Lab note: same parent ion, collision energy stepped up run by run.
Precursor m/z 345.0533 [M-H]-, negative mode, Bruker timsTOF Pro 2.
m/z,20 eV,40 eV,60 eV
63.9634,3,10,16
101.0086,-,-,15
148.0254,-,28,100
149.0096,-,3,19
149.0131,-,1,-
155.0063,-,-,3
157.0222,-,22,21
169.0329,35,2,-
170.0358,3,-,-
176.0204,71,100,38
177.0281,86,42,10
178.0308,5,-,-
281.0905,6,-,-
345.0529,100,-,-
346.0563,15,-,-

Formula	C14H13F3N2O3S
Smiles	Cc1cccc(CS(=O)(=O)Nc2cc(C(F)(F)F)c[nH]c2=O)c1
